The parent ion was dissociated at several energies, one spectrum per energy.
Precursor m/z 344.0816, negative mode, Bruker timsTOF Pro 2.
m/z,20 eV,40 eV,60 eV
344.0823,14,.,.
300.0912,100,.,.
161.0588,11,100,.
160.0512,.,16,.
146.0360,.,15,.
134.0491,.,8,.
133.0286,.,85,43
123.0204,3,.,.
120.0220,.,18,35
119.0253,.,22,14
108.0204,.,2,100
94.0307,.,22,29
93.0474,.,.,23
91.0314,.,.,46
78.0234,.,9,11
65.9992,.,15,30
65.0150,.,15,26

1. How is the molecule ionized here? [M-H]-
2. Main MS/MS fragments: 300.0912 C16H15ClN3O-; 160.0512 C8H6N3O-; 146.0360 C7H4N3O-; 119.0253 C6H3N2O-
3. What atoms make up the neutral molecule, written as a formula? C17H16ClN3O3
4. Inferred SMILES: n1cc(C(=O)O)ncc1C(=O)N(C1CC1)C(C)c1ccccc1Cl
